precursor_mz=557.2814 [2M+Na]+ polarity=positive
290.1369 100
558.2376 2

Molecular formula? C14H21NO4. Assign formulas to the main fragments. 290.1369 C14H21NNaO4+. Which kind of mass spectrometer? Bruker timsTOF Pro 2. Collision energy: 20 eV. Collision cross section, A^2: 235.1.
